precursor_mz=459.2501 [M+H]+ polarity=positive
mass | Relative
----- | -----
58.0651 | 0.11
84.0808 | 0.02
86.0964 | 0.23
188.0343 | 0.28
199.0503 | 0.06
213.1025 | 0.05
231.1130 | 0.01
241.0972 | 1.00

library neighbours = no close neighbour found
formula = C26H30N6O2
precursor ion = C26H31N6O2+
fragments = 241.0972 C14H13N2O2+, 213.1025 C13H13N2O+, 199.0503 C11H7N2O2+, 86.0964 C5H12N+, 58.0651 C3H8N+
diagnostic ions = 58.0651 = dimethyliminium
smiles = CC1CCNC(=O)c2cc3ccc(C(=O)Nc4nc5ccccc5n4CCCN(C)C)cc3n21
instrument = Orbitrap ID-X
collision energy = NCE 60%
